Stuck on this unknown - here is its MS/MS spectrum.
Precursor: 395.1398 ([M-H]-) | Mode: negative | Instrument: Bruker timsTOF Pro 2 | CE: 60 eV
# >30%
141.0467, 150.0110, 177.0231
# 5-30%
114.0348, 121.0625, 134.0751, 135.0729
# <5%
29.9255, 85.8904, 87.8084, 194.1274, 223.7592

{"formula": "C20H21ClN6O", "groups": "amide; benzene ring; piperidine; pyrazole; aryl chloride", "name": "1-[1-(2-chlorophenyl)-1H-pyrazole-3-carbonyl]-3-(5-cyclopropyl-1H-1,2,4-triazol-3-yl)piperidine", "smiles": "O=C(c1ccn(-c2ccccc2Cl)n1)N1CCCC(c2n[nH]c(C3CC3)n2)C1"}
